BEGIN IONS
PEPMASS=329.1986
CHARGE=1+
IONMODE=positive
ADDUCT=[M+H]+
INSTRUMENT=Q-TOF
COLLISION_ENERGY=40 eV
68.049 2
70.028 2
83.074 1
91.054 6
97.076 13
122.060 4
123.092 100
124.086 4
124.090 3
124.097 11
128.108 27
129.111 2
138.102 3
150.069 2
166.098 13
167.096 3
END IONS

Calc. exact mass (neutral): 328.1899. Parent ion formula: C18H25N4O2+. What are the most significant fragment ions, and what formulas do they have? 166.098 C8H12N3O+; 123.092 C7H11N2+; 122.060 C7H8NO+; 97.076 C5H9N2+; 91.054 C7H7+. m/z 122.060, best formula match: C7H8NO+. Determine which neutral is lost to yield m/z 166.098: C10H13NO. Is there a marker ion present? 91.054 = benzyl/tropylium. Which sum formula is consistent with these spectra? C18H24N4O2. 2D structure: C=CCOc1ccccc1CNC(=O)NC(C)c1cn(C)nc1C.
